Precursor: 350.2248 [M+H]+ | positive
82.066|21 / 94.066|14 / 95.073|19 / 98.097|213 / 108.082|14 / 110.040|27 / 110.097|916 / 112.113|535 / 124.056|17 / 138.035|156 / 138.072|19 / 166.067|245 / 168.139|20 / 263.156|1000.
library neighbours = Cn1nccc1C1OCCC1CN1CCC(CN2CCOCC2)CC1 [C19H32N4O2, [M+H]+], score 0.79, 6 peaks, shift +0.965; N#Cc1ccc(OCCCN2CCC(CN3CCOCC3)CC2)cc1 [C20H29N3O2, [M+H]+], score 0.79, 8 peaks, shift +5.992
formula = C19H28FN3O2
rdbe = 7
smiles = O=C(CCN1CCC(CN2CCOCC2)CC1)Nc1cccc(F)c1
instrument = Bruker timsTOF Pro 2
collision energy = 40 eV
ccs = 195.8
